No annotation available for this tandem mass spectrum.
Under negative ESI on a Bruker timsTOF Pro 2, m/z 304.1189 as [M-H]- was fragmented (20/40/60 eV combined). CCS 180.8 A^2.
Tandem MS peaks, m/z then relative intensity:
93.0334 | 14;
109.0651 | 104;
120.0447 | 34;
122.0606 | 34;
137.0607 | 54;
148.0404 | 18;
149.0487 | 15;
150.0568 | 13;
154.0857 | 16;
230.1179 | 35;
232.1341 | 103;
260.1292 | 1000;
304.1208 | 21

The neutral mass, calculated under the [M-H]- assumption, is 304.1189 + 1.0073 = 305.1262 Da.
Against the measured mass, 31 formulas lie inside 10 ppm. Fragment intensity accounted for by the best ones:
C14H21F2NO2S +0.2 ppm, 82%
C16H19NO5 -0.5 ppm, 84%
C8H21ClFN5O4 -1.4 ppm, 74%
C9H19N7O3S -2.7 ppm, 78%
C10H20N5O4P +2.9 ppm, 20%
Best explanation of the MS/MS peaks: C16H19NO5 (-0.5 ppm, RDBE 8).
The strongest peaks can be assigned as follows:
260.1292 C15H18NO3-, loss of carbon dioxide (CO2)
232.1341 C14H18NO2-, loss of C2O3
230.1179 C14H16NO2-, loss of C2H2O3
137.0607 C8H9O2-, loss of C8H9NO3
122.0606 C7H8NO-, loss of C9H10O4
120.0447 C7H6NO-, loss of C9H12O4
109.0651 C7H9O-, loss of C9H9NO4
Candidate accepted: O=C(O)C1c2ccoc2CCN1C(=O)C1OCC2CCCC21, C16H19NO5.
